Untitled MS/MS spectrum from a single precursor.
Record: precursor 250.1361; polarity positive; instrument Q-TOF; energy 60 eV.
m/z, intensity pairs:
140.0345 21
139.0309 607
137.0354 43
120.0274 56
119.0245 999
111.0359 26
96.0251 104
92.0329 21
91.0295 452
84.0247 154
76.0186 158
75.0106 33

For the [M+H]+ case the neutral comes to 250.1361 - 1.0073 = 249.1288 Da.
My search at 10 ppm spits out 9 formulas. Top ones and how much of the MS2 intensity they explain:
C11H21FNO2P -2.3 ppm, 61%
C12H21ClFNO -3.0 ppm, 55%
C13H16FN3O +4.3 ppm, 95%
C16H15N3 +8.9 ppm, 47%
Scoring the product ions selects C13H16FN3O (mass error +4.3 ppm, RDBE 7).
Going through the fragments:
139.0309 C6H4FN2O+, loss of C7H13N
119.0245 C6H3N2O+, loss of C7H14FN
96.0251 C5H3FN+, loss of C8H14N2O
91.0295 C5H3N2+, loss of C8H14FNO
76.0186 C5H2N+, loss of C8H15FN2O
75.0106 C5HN+, loss of C8H16FN2O
Annotated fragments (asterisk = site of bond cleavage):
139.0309 *C(=O)Nc1ccc(F)nc1
119.0245 *C(=O)Nc1ccc(*)nc1
96.0251 *c1ccc(F)nc1
91.0295 *Nc1ccc(*)nc1
Final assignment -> N-(6-fluoropyridin-3-yl)-6-azaspiro[3.4]octane-6-carboxamide, C13H16FN3O, N1(C(=O)Nc2ccc(F)nc2)CCC2(CCC2)C1
